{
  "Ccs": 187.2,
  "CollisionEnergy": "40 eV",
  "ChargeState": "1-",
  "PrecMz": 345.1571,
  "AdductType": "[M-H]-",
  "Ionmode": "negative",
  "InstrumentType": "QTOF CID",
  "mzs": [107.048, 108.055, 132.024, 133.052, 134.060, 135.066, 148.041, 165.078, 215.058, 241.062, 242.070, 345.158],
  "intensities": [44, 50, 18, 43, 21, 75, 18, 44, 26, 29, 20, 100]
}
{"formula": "C17H22N4O4", "groups": "methoxy, tertiary amine, benzene ring, pyrrolidine", "smiles": "COc1cc(CN2CC(OC)C(c3c[nH]nn3)C2)cc2c1OCCO2"}
